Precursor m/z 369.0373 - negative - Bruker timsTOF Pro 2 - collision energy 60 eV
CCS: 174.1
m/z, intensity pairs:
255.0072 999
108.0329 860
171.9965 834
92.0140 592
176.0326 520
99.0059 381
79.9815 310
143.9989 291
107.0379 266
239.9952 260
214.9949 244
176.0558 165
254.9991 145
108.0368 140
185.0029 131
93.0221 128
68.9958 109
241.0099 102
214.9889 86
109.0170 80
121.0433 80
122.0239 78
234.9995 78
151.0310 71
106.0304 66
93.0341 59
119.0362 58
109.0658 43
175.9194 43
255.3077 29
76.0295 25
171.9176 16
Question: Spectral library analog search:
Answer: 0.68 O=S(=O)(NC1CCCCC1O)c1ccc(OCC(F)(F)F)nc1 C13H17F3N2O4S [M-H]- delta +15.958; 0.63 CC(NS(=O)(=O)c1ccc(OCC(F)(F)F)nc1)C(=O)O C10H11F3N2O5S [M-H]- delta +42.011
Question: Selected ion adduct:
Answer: [M-H]-
Question: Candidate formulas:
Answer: C12H13F3N2O6S (-0.2 ppm), C9H11F5N2O8 (+2.8 ppm), C23H11FO2S (-4.9 ppm), C17H11ClN4O4 (-6.2 ppm); 183 CHNOPSFCl formulas within 10 ppm
Question: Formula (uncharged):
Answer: C12H13F3N2O6S
Question: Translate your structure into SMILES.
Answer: N1(S(=O)(=O)c2ccc(OCC(F)(F)F)nc2)CCOC(C(=O)O)C1
